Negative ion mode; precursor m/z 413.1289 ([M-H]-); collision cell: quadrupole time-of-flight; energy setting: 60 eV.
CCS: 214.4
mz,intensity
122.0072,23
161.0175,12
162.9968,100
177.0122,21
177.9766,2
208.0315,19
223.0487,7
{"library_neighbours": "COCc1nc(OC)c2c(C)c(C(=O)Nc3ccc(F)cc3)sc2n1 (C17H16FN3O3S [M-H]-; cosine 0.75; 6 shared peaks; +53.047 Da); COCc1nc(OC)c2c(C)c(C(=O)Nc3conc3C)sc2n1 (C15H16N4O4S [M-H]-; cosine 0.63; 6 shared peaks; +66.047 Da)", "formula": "C20H22N4O4S", "fragments": "208.0315 C9H8N2O2S-, 177.0122 C8H5N2OS-, 161.0175 C8H5N2S-", "smiles": "CNC(=O)C(NC(=O)c1sc2nc(COC)nc(OC)c2c1C)c1ccccc1"}
